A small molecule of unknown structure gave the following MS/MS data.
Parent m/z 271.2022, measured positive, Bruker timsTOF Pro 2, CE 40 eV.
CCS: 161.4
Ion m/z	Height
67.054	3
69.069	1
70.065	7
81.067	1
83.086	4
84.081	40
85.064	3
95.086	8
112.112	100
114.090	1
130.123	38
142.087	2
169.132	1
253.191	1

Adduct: [M+H]+. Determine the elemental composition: C14H26N2O3. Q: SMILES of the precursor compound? CC(C)(C)C(=O)NCC(=O)N1CCCCC1CCO.
